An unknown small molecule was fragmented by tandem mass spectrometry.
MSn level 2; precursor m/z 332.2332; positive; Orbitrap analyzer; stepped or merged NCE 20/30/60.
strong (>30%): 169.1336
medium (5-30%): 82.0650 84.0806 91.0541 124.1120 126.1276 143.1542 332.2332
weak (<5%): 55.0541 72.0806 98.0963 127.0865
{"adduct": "[M+H]+", "fragments": "169.1336 C9H17N2O+, 143.1542 C8H19N2+, 127.0865 C6H11N2O+, 126.1276 C8H16N+, 124.1120 C8H14N+, 91.0541 C7H7+, 84.0806 C5H10N+, 82.0650 C5H8N+", "formula": "C19H29N3O2", "smiles": "CCCN1CCC(CNC(=O)NC(C)C2COc3ccccc32)C1"}
